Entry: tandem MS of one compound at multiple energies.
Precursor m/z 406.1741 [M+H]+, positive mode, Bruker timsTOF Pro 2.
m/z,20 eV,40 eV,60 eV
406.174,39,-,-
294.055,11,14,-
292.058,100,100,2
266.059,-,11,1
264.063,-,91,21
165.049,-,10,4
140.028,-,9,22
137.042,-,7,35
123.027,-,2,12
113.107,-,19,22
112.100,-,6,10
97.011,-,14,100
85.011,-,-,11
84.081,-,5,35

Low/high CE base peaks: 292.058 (C13H14N3OS2+) / 97.011 (C5H5S+).
FRAGMENTS: 292.058 C13H14N3OS2+; 264.063 C12H14N3S2+; 165.049 C8H9N2S+; 140.028 C5H6N3S+; 113.107 C6H13N2+; 112.100 C6H12N2+; 97.011 C5H5S+; 85.011 C4H5S+
FORMULA: C19H27N5OS2
SMILES: c1(Cc2nnc(SC(C)C(=O)N3CCN(CC)CC3)n2C2CC2)cccs1
